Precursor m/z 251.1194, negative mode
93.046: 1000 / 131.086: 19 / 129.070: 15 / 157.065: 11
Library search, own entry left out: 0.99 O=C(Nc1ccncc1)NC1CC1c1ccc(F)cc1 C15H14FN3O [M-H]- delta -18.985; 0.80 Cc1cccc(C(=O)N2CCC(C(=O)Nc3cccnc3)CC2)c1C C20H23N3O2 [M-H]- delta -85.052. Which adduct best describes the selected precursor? [M-H]-. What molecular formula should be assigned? C16H16N2O. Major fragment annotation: 93.046 C5H5N2-. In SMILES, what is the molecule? CC1C(C(=O)Nc2ccncc2)C1c1ccccc1. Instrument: Bruker timsTOF Pro 2. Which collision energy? 40 eV. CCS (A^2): 166.6.
